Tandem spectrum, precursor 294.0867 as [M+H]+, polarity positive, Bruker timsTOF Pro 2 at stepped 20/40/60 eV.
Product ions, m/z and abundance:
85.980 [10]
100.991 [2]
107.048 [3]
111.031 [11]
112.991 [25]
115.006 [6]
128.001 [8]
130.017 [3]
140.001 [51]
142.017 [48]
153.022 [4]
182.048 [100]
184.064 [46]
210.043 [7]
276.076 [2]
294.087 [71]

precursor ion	C11H13ClN7O+
fragments	184.064 C8H11ClN3+; 182.048 C8H9ClN3+; 142.017 C5H5ClN3+; 140.001 C5H3ClN3+; 112.991 C4H2ClN2+
formula	C11H12ClN7O
groups	amide; aniline nitrogen; pyrrolidine; pyrimidine; aryl chloride
smiles	O=C(Nc1nnc[nH]1)c1nc(N2CCCC2)ncc1Cl
